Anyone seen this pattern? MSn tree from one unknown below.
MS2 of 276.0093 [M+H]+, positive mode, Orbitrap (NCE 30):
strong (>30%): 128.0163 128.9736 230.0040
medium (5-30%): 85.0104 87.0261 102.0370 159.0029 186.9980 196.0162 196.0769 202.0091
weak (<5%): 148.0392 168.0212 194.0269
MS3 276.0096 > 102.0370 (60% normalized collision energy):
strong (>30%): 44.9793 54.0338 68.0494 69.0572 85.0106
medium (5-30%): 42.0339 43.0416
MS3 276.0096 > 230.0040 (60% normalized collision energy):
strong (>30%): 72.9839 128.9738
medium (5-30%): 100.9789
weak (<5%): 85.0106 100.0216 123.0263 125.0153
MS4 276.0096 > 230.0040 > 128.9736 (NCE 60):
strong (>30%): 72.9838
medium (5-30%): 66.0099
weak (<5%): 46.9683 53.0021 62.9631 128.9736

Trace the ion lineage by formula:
C10H11ClNO4S+ -(C6H3ClO4)-> C4H8NS+
C10H11ClNO4S+ -(CH2O2)-> C9H9ClNO2S+ -(C4H7NS)-> C5H2ClO2+
Formula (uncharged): C10H10ClNO4S. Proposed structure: O=C(NC1(C(=O)O)CCSC1)c1ccc(Cl)o1.
